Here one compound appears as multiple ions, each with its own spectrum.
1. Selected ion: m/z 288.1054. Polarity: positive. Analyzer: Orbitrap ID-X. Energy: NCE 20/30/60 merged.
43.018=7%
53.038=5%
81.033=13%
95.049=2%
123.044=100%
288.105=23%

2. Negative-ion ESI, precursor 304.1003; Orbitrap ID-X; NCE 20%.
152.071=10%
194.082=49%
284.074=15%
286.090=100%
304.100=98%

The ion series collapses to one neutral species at 305.1087 from 288.1054 as [M+H-H2O]+, 305.1076 from 304.1003 as [M-H]-.
formula	C16H19NO3S
fragments	from the [M-H]- precursor, 286.090 C16H16NO2S-, 194.082 C10H12NO3-, 152.071 C8H10NO2-
smiles	Cc1cc(C(=O)NCC2(O)CCCc3sccc32)c(C)o1
